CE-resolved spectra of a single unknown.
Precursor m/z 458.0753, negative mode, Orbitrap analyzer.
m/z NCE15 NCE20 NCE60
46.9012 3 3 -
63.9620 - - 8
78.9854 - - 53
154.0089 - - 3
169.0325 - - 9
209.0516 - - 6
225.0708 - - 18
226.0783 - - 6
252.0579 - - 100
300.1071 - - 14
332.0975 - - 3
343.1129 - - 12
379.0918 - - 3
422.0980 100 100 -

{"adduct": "[M+Cl]-", "fragments": "422.0980 C22H17FN3O3S-, 343.1129 C21H14FN3O-, 78.9854 CH3O2S-", "formula": "C22H18FN3O3S", "smiles": "Cc1ccc(S(C)(=O)=O)cc1C(=O)Nc1ccc(-c2nc3c(F)cccc3[nH]2)cc1"}
